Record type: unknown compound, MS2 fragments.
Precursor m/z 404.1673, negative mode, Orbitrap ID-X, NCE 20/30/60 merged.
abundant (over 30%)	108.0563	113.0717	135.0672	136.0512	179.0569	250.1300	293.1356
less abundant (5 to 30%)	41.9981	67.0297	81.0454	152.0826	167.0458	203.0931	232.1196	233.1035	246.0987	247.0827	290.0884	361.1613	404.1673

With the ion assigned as [M-H]-, the free molecule has mass 404.1673 + 1.0073 = 405.1746.
At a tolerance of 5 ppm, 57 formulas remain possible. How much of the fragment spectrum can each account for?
C17H26ClF2N5O2 +0.7 ppm, 97%
C16H26F2N5O3P +1.1 ppm, 99%
C15H22F3N7O3 +2.4 ppm, 96%
C15H25F2N7O2S -3.1 ppm, 98%
C17H23N7O5 -3.7 ppm, 100%
Fragments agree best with C17H23N7O5, which has 10 rings plus double bonds and a -3.7 ppm error.
What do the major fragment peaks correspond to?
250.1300 C11H16N5O2-, loss of C6H6N2O3
179.0569 C7H7N4O2-, loss of C10H15N3O3
135.0672 C6H7N4-, loss of C11H15N3O5
113.0717 C5H9N2O-, loss of C12H13N5O4
108.0563 C5H6N3-, loss of C12H16N4O5
Structural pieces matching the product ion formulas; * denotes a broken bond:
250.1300 *NC(Cc1cnc[nH]1)C(=O)N1CCCC1C(N)=O
113.0717 *N1CCCC1C(N)=O
108.0563 *NC(*)Cc1cnc[nH]1
What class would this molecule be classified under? Organic acids and derivatives > Carboxylic acids and derivatives > Amino acids, peptides, and analogues
Conclusion: Taltirelin, C17H23N7O5, CN1C(=O)CC(C(=O)NC(Cc2cnc[nH]2)C(=O)N2CCCC2C(N)=O)NC1=O.
